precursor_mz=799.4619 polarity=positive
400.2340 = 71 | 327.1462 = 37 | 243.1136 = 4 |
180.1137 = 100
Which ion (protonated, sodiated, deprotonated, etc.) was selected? [2M+H]+. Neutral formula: C21H29N5O3. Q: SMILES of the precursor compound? CCN(CC)C(=O)c1cccc(NC(=O)CN2CCC(c3nc(C)no3)CC2)c1. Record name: N,N-diethyl-3-{2-[4-(3-methyl-1,2,4-oxadiazol-5-yl)piperidin-1-yl]acetamido}benzamide. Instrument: Bruker timsTOF Pro 2. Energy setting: 60 eV. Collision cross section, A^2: 290.3.
